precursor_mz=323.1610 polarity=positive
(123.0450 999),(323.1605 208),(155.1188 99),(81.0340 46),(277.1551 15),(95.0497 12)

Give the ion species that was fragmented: [M+H]+
Formula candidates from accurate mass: C17H26N2S2 (-0.1 ppm), C16H22N2O5 (+2.6 ppm), C11H23ClF4N4 (-3.1 ppm), C14H27FN2OS2 (-3.6 ppm), C19H27ClS (+4.7 ppm); 37 CHNOPSFCl formulas within 10 ppm
Which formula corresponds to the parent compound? C16H22N2O5
Does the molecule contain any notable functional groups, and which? carboxylic acid; amide; tertiary amine; piperazine; furan
Structure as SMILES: Cc1cc(C(=O)N2CCN(C3(C(=O)O)CCOC3)CC2)c(C)o1
Record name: 3-[4-(2,5-dimethylfuran-3-carbonyl)piperazin-1-yl]oxolane-3-carboxylic acid
Instrument: Bruker timsTOF Pro 2
Which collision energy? 20/40/60 eV combined
CCS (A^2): 177.9
